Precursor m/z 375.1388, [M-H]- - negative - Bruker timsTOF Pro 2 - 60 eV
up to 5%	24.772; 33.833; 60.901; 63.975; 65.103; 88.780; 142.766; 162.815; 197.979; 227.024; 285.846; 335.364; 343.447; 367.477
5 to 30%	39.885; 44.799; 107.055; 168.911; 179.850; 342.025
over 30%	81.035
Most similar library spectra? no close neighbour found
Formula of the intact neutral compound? C19H24N2O4S
What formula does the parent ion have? C19H23N2O4S-
Interpreted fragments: 81.035 C5H5O-
Interpret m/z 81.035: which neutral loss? C14H18N2O3S
Top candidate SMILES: CNS(=O)(=O)c1cc(C(=O)NC2CCc3ccc(C(C)C)cc32)c(C)o1
